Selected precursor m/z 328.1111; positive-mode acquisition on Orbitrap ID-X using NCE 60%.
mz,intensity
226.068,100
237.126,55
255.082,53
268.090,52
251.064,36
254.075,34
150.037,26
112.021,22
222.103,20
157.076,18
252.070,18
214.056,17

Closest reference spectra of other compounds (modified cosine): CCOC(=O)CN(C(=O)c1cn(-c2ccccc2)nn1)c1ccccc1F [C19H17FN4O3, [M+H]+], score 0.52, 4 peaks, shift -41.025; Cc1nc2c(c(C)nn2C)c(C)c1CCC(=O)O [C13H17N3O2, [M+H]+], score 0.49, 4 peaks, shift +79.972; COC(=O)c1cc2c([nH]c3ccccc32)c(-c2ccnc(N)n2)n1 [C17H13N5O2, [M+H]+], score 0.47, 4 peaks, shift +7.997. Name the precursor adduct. [M+H]+. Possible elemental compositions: C14H21ClF3NS (+0.9 ppm), C17H17N3O2S (-1.0 ppm), C12H18ClN7S (+1.6 ppm), C13H20ClF2NO4 (-3.3 ppm); 30 CHNOPSFCl formulas within 5 ppm. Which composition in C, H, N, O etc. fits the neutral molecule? C17H17N3O2S. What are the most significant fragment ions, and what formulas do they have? 268.090 C15H14N3S+; 254.075 C14H12N3S+; 251.064 C15H11N2S+; 222.103 C14H12N3+. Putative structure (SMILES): COC(=O)CSc1cc(C)nc2c(-c3ccccc3)c(C)nn12.
